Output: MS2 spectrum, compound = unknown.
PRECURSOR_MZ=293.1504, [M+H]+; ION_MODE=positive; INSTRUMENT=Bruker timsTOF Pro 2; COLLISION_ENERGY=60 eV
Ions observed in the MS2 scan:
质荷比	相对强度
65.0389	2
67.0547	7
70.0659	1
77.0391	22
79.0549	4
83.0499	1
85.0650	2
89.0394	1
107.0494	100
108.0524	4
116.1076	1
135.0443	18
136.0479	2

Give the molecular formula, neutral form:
C15H20N2O4
Best-matching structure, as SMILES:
CN(C(=O)NCc1ccc(C(=O)O)cc1)C1CCOCC1
Identified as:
4-({[methyl(oxan-4-yl)carbamoyl]amino}methyl)benzoic acid
